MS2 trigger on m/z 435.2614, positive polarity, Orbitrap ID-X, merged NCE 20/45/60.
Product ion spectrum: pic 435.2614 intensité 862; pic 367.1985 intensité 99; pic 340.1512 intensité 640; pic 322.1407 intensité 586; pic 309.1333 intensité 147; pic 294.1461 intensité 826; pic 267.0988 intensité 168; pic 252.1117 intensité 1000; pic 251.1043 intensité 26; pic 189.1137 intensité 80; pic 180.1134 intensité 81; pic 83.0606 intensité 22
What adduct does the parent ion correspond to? [M+H]+. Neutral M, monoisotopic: 434.2543. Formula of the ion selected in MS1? C23H31N8O+. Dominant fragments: 322.1407 C16H16N7O+, 309.1333 C15H15N7O+, 294.1461 C15H16N7+. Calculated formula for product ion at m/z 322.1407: C16H16N7O+. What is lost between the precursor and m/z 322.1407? C7H15N. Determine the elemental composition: C23H30N8O. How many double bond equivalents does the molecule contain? 13. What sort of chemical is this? Piperazines. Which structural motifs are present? amide, secondary amine, aniline nitrogen, pyridine, piperazine, pyrimidine. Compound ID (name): Ribociclib. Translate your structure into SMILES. CN(C)C(=O)c1cc2cnc(Nc3ccc(N4CCNCC4)cn3)nc2n1C1CCCC1.
